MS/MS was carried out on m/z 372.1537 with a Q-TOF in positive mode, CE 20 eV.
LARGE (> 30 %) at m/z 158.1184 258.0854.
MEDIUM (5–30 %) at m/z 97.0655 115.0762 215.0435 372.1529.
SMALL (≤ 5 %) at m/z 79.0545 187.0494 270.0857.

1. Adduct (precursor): [M+H]+
2. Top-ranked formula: C17H20F3N3O3
3. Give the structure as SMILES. n1c(-c2ccc(C(F)(F)F)cc2)noc1CN(C)C1(CO)CCOCC1
